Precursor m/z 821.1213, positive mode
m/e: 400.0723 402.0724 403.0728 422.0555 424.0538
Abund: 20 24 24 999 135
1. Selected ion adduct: [2M+Na]+
2. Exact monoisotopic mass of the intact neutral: 399.0656
3. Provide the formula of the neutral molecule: C16H18ClN3O5S
4. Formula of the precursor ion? C32H36Cl2N6NaO10S2+
5. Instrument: Bruker timsTOF Pro 2
6. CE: 60 eV
7. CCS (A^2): 271.1
